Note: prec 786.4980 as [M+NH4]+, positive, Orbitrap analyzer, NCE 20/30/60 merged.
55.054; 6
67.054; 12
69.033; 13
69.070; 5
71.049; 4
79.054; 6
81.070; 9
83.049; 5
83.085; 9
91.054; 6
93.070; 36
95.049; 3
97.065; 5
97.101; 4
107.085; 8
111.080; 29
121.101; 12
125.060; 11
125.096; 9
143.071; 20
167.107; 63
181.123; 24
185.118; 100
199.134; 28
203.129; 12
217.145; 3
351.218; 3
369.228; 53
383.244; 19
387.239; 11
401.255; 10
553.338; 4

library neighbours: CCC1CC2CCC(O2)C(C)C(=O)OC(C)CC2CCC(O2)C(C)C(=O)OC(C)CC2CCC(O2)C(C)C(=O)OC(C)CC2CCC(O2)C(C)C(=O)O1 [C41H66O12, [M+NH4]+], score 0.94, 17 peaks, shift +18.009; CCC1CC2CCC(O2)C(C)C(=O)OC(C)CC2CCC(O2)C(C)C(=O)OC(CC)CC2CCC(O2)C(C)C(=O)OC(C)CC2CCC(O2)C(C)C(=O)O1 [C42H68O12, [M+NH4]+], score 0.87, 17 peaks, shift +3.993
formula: C41H68O13
smiles: CCC(O)CC1CCC(C(C)C(=O)OC(C)CC2CCC(C(C)C(=O)OC(C)CC3CCC(C(C)C(=O)OC(C)CC4CCC(C(C)C(=O)O)O4)O3)O2)O1
